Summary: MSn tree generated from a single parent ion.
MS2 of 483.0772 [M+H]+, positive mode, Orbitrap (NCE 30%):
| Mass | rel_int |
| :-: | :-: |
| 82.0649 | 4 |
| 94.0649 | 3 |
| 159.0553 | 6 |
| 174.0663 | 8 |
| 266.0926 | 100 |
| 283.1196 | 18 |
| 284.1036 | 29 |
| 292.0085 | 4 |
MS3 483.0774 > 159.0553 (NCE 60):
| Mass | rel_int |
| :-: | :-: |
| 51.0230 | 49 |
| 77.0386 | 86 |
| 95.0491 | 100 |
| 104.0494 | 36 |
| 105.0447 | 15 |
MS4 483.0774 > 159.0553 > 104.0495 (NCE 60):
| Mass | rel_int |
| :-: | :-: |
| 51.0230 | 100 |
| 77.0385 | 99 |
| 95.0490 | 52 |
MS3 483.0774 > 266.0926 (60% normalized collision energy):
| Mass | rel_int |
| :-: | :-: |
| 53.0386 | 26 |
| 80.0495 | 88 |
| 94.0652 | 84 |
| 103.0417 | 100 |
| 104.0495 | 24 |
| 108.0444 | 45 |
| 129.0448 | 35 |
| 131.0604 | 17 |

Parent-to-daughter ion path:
C21H20BrN6O3+ -(C12H13BrN4O2)-> C9H7N2O+ -(C2HNO)-> C7H6N+
C21H20BrN6O3+ -(C6H8BrN3O)-> C15H12N3O2+
1. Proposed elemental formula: C21H19BrN6O3
2. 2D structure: NC(=O)c1nn(CC(=O)N2C(C(=O)Nc3cccc(Br)n3)CC3CC32)c2ccccc12
3. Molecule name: Complement factor D-IN-1
